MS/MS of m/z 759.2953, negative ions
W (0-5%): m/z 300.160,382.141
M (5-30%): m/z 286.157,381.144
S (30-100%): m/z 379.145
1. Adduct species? [2M-H]-
2. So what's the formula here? C17H24N4O4S
3. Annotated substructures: amide; sulfonamide; piperidine; furan; imidazole
4. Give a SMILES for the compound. CNS(=O)(=O)c1cc(C(=O)N2CCC(Cc3nccn3C)CC2)c(C)o1
5. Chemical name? N,5-dimethyl-4-{4-[(1-methyl-1H-imidazol-2-yl)methyl]piperidine-1-carbonyl}furan-2-sulfonamide
6. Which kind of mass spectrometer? Bruker timsTOF Pro 2
7. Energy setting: 20/40/60 eV combined
8. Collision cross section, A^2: 260.6
